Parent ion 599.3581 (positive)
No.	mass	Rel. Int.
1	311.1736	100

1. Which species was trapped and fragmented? [2M+Na]+
2. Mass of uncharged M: 288.1838
3. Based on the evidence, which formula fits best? C17H24N2O2
4. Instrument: Bruker timsTOF Pro 2
5. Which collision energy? 20 eV
6. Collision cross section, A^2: 251.8
